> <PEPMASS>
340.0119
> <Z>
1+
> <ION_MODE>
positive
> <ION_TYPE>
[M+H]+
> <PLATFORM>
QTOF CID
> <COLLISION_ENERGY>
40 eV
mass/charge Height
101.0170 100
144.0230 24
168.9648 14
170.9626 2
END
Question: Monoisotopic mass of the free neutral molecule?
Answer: 339.0041
Question: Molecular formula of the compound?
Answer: C13H14BrN3OS
Question: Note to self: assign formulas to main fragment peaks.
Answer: 144.0230 C4H6N3OS+, 101.0170 C3H5N2S+
Question: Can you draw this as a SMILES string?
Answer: Cc1nnsc1C(=O)NC(C)(C)c1ccccc1Br
